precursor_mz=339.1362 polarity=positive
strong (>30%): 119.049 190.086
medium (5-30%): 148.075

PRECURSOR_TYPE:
[M+H]+
Which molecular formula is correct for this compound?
C16H22N2O4S
Substructures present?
carboxylic acid, amide, thioether, benzene ring
Give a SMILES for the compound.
CSCCC(NC(=O)CCNC(=O)c1ccc(C)cc1)C(=O)O
Instrument:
Orbitrap ID-X
Collision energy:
30% (normalized)
